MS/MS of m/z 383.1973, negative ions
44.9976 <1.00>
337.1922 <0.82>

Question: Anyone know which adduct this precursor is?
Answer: [M+HCOO]-
Question: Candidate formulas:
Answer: C21H26N2O2 (-1.0 ppm), C13H28ClFN6O (-1.8 ppm), C14H23FN8O (+3.6 ppm), C18H27FN2O3 (-4.4 ppm); 14 CHNOPSFCl formulas within 5 ppm
Question: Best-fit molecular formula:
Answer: C21H26N2O2
Question: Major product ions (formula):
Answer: 337.1922 C21H25N2O2-
Question: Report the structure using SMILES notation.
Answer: CC(NC(=O)CCCC(=O)NC(C)c1ccccc1)c1ccccc1
Question: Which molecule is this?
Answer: N,N'-bis(1-phenylethyl)pentanediamide
Question: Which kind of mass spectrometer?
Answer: Orbitrap ID-X
Question: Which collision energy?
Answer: NCE 20%
